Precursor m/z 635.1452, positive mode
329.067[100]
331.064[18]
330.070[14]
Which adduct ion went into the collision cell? [2M+Na]+
Which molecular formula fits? C15H15ClN2O3
What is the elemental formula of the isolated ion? C30H30Cl2N4NaO6+
Instrument: Bruker timsTOF Pro 2
CE: 40 eV
CCS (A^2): 233.1
